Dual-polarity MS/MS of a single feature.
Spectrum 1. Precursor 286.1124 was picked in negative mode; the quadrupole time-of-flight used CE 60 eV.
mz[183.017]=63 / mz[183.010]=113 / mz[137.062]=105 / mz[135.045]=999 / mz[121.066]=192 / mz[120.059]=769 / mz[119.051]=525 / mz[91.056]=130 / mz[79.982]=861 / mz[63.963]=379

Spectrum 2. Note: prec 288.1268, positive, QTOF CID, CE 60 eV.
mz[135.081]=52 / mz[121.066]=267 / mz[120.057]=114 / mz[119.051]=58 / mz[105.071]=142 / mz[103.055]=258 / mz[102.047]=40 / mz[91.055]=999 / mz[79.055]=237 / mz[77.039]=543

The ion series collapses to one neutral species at 287.1197 from 286.1124 as [M-H]-; 287.1195 from 288.1268 as [M+H]+.
formula	C13H21NO4S
fragments	from the [M+H]+ precursor, 121.066 C8H9O+; 105.071 C8H9+; 103.055 C8H7+; 91.055 C7H7+; 77.039 C6H5+
name	N-(1-hydroxybutan-2-yl)-5-methoxy-2,4-dimethylbenzene-1-sulfonamide
smiles	CCC(CO)NS(=O)(=O)c1cc(OC)c(C)cc1C
